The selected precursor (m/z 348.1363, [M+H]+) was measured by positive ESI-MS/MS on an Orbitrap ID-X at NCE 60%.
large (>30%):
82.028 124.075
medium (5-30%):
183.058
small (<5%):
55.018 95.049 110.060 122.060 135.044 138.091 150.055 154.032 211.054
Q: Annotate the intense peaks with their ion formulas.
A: 183.058 C8H11N2OS+; 124.075 C7H10NO+; 122.060 C7H8NO+
Q: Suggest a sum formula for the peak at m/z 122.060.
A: C7H8NO+
Q: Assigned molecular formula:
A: C17H21N3O3S
Q: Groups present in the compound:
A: amide; thioether; benzene ring; pyrimidine
Q: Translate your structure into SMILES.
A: c1cc(NC(=O)CSc2nc(=O)cc(CCC)[nH]2)ccc1OCC
